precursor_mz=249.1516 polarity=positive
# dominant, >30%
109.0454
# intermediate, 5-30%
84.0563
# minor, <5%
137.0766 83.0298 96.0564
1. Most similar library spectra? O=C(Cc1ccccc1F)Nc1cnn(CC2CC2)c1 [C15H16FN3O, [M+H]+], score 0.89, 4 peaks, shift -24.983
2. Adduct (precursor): [M+H]+
3. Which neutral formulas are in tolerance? C10H18F2N4O (-2.2 ppm), C13H17FN4 (+2.4 ppm), C12H22ClFN2 (-5.0 ppm); 6 CHNOPSFCl formulas within 10 ppm
4. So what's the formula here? C13H17FN4
5. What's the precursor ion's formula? C13H18FN4+
6. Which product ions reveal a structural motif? 109.0454 = fluorobenzyl
7. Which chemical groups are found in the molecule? secondary amine; benzene ring; aryl fluoride
8. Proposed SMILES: CC(Cc1ccccc1F)NCc1ncnn1C
9. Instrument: Bruker timsTOF Pro 2
10. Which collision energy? 40 eV
11. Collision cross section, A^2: 153.6
